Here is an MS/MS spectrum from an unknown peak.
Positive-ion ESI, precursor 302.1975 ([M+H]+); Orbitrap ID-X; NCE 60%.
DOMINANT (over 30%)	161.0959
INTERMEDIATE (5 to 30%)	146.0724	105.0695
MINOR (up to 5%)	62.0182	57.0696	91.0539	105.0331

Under [M+H]+, neutral M equals 302.1975 - 1.0073 = 301.1902 Da.
Got 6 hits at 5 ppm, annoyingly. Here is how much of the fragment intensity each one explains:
C16H23N5O -0.1 ppm, 96%
C8H25ClFN9 -1.1 ppm, 80%
C13H24FN5O2 -3.9 ppm, 18%
Record: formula C16H23N5O; mass accuracy -0.1 ppm; RDBE 8; chosen by fragment support.
Annotated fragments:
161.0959 C11H13O+, loss of C5H11N5
57.0696 C4H9+, loss of C12H15N5O; butyl cation
Fragment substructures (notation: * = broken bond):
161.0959 *C(=O)c1ccc(C(C)(C)C)cc1
The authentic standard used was 4-tert-butyl-N-(2-butyl-2H-tetrazol-5-yl)benzamide, C16H23N5O, SMILES CCCCn1nnc(NC(=O)c2ccc(C(C)(C)C)cc2)n1.
